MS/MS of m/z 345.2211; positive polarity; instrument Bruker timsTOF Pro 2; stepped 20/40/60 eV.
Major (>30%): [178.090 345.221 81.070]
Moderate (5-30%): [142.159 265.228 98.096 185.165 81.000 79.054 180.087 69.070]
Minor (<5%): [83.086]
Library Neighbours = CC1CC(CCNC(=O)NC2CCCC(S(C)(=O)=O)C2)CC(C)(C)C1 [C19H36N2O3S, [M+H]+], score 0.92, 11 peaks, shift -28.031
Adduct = [M+H]+
Neutral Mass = 344.2134
Candidate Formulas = C17H32N2O3S (+1.3 ppm), C12H27F3N6O2 (-2.7 ppm), C18H33O4P (+6.3 ppm), C12H30F2N6OS (-9.2 ppm); 24 CHNOPSFCl formulas within 10 ppm
Formula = C17H32N2O3S
Fragments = 178.090 C7H16NO2S+, 142.159 C9H20N+, 81.070 C6H9+
Rdbe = 3
Smiles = CC1(C)CCCC(CNC(=O)NC2CCCC(S(C)(=O)=O)C2)C1
